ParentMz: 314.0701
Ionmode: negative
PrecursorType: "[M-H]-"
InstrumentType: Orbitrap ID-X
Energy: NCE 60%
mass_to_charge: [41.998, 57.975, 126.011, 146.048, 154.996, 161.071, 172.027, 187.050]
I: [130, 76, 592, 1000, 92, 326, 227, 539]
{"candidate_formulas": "C16H14ClN3O2 (-0.2 ppm), C15H14N3O3P (+0.3 ppm), C12H15FN3O4P (-3.3 ppm); 24 CHNOPSFCl formulas within 5 ppm", "formula": "C16H14ClN3O2", "fragments": "161.071 C9H9N2O-, 41.998 CNO-", "diagnostic_ions": "41.998 = cyanate", "smiles": "CN1C(=O)Cc2cc(NC(=O)Nc3cccc(Cl)c3)ccc21"}
